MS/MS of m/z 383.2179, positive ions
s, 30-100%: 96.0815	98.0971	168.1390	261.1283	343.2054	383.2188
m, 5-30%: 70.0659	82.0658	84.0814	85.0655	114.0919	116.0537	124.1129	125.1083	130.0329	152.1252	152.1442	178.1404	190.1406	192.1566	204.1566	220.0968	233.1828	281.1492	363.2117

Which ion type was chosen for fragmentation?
[M+H]+
Formulas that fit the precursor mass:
C17H32F2N2O3S (+1.2 ppm), C22H29F3O2 (-3.5 ppm), C18H25F3N6 (+3.5 ppm), C15H26N8O4 (+7.6 ppm), C12H31ClN10S (-9.5 ppm); 53 CHNOPSFCl formulas within 10 ppm
From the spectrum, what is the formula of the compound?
C17H32F2N2O3S
What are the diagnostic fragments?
84.0814 = tetrahydropyridinium (piperidine type)
SMILES:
CC(C)(CNC1CCN(S(=O)(=O)C2CCOCC2)CC1)C(F)(F)CC
Which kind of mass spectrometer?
Bruker timsTOF Pro 2
CE:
40 eV
CCS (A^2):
187.8
